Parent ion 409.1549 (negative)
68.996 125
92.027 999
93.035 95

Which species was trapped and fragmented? [M-H]-
Which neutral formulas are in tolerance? C21H22F4N2O2 (+1.1 ppm), C19H19FN8O2 (+1.6 ppm), C15H27ClF4N2O4 (+6.4 ppm), C19H24F2N4O2S (+8.2 ppm), C15H29F3O7S (+8.7 ppm); 149 CHNOPSFCl formulas within 10 ppm
What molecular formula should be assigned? C21H22F4N2O2
Propose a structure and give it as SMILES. O=C(NC1CCN(Cc2ccccc2F)CC1)c1ccc(OCC(F)(F)F)cc1
MS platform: Bruker timsTOF Pro 2
Which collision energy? 60 eV
Collision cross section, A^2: 208.3
